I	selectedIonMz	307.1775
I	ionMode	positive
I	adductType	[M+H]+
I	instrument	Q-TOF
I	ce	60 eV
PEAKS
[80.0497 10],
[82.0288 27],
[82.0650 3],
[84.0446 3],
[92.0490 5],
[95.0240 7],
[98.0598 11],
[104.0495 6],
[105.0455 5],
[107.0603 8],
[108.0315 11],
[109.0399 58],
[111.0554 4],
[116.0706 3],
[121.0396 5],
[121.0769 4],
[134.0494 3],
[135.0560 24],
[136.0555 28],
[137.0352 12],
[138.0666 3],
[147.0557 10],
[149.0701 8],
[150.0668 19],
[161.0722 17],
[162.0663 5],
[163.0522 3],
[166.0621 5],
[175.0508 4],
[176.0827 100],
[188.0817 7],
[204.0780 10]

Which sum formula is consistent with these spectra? C15H22N4O3
Compute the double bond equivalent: 7
Inferred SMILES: COc1cc(C(=O)NCC2CC(=O)N(C(C)(C)C)C2)ncn1
